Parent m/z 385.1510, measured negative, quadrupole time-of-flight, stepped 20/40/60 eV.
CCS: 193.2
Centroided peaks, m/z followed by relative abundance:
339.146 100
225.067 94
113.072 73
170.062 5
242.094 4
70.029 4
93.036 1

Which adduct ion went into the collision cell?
[M+HCOO]-
Neutral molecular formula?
C18H20N4O3
Precursor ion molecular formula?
C19H21N4O5-
Top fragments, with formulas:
339.146 C18H19N4O3-; 242.094 C13H12N3O2-; 225.067 C13H9N2O2-; 170.062 C11H8NO-; 113.072 C5H9N2O-; 70.029 C3H4NO-
Candidate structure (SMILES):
c1ccccc1Oc1cc(CNC(=O)N2CCC(C(N)=O)C2)ccn1
